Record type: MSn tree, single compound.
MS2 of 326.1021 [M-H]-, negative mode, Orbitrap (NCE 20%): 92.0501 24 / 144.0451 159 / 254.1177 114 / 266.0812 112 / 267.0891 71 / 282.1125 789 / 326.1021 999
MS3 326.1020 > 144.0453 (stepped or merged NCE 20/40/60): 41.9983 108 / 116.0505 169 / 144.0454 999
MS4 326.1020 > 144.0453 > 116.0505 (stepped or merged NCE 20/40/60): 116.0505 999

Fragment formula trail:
C18H16NO5- -(C9H10O4)-> C9H6NO- -(CO)-> C8H6N-
Chemical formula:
C18H17NO5
So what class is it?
Cinnamic acid amides
Canonical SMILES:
c1(NC(=O)C=Cc2ccc(OC)c(OC)c2)ccccc1C(=O)O
Identify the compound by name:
tranilast
